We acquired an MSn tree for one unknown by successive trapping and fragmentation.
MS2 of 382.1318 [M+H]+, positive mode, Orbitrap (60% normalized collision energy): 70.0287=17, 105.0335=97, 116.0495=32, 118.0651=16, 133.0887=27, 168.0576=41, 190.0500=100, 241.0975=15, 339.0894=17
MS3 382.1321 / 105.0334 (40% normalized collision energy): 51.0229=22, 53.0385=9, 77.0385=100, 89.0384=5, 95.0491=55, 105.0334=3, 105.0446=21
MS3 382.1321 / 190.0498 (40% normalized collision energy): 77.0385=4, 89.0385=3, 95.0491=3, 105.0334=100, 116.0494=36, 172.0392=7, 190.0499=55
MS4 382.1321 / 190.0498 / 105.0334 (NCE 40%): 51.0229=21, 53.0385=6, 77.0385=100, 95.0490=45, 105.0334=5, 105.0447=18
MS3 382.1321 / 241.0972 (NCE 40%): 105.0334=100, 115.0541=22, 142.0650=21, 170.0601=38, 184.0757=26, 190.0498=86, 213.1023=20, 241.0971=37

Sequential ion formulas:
C21H21ClN3O2+, minus C7H8ClN gives C14H13N2O2+
Chemical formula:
C21H20ClN3O2
Putative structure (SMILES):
Cc1ccc(Cl)cc1N1CCN(C(=O)c2cc(-c3ccccc3)on2)CC1
